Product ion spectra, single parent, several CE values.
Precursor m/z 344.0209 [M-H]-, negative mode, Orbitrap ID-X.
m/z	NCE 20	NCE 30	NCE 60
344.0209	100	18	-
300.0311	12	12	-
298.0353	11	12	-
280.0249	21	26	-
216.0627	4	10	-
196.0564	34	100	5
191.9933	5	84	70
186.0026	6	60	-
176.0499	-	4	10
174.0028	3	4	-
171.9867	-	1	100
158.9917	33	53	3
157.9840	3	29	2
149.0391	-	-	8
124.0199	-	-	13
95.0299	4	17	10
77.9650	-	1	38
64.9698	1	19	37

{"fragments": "300.0311 C13H9F3NO2S-; 280.0249 C13H8F2NO2S-; 191.9933 C6H4F2NO2S-; 186.0026 C7H5FNO2S-; 158.9917 C6H4FO2S-; 157.9840 C6H3FO2S-; 95.0299 C6H4F-; 77.9650 NO2S-", "formula": "C14H10F3NO4S", "smiles": "O=C(O)c1ccc(F)c(CNS(=O)(=O)c2ccc(F)cc2F)c1"}
